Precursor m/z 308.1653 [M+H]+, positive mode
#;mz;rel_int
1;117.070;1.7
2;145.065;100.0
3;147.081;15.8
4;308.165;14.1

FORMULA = C20H21NO2
FRAGMENTS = 147.081 C10H11O+, 145.065 C10H9O+
SMILES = c1cc2c(c(C(=O)NCCc3ccc4c(c3)CCO4)c1)CCC2
INSTRUMENT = Bruker timsTOF Pro 2
COLLISION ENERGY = 20 eV
CCS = 173.6
